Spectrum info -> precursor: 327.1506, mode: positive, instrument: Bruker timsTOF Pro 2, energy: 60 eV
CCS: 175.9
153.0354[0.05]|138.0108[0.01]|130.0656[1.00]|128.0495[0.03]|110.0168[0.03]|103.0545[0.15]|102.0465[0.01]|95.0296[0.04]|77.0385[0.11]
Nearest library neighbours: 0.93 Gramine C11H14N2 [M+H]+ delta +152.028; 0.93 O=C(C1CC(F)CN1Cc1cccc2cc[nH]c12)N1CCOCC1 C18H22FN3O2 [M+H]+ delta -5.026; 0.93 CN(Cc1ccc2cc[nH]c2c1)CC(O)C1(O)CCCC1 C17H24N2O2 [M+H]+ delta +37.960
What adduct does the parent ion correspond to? [M+H]+
What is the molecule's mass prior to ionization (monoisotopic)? 326.1431
Which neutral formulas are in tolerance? C11H21ClF2N6O (-0.1 ppm), C19H19FN2O2 (+0.8 ppm), C9H17F3N8O2 (+2.0 ppm), C17H24FO3P (-4.2 ppm), C12H24F2N4S2 (+7.0 ppm); 41 CHNOPSFCl formulas within 10 ppm
Which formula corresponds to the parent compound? C19H19FN2O2
Contained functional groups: amide; methoxy; benzene ring; indole; aryl fluoride
Suggested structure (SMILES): CCN(Cc1ccc2[nH]ccc2c1)C(=O)c1cc(F)ccc1OC
Name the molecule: N-ethyl-5-fluoro-N-[(1H-indol-5-yl)methyl]-2-methoxybenzamide
